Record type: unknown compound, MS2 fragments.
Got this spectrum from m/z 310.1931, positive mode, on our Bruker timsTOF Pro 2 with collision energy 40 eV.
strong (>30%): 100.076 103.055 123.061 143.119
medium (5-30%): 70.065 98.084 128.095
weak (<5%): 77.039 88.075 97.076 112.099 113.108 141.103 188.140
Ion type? [M+H]+. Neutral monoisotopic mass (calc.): 309.1853. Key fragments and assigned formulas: 143.119 C7H15N2O+; 123.061 C8H8F+; 103.055 C8H7+; 100.076 C5H10NO+; 98.084 C5H10N2+. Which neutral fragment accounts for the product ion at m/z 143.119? C9H10FNO. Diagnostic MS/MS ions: 77.039 = phenyl. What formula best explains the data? C16H24FN3O2. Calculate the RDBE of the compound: 6. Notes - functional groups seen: amide, alcohol, tertiary amine, benzene ring, piperazine, aryl fluoride. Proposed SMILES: CC(NC(=O)CN1CCN(CCO)CC1)c1ccc(F)cc1.
